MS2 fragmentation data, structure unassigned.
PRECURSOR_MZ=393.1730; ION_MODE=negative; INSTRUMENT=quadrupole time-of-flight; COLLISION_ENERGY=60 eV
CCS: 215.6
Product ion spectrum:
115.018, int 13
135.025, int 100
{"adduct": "[M-H]-", "fragments": "135.025 C8H4FO-; 115.018 C8H3O-", "formula": "C22H23FN4O2", "name": "N-[8-(2,6-dimethylpyrimidin-4-yl)-8-azabicyclo[3.2.1]octan-3-yl]-5-fluoro-1-benzofuran-2-carboxamide", "smiles": "Cc1cc(N2C3CCC2CC(NC(=O)c2cc4cc(F)ccc4o2)C3)nc(C)n1"}
